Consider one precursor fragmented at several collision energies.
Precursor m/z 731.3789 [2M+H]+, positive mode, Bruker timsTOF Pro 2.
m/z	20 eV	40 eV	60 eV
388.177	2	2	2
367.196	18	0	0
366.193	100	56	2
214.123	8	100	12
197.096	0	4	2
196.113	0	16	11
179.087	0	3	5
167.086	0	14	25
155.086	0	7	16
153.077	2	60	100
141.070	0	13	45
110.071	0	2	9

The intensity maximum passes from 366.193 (C20H24N5O2+) at low energy to 153.077 (C6H9N4O+) at high energy.
What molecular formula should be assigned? C20H23N5O2
Structure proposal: CCn1cnnc1CNC(=O)N1CC(OCc2cccc3ccccc23)C1
